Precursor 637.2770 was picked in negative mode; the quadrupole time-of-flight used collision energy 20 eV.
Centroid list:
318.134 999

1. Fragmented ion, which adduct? [2M-H]-
2. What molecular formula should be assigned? C17H21NO5
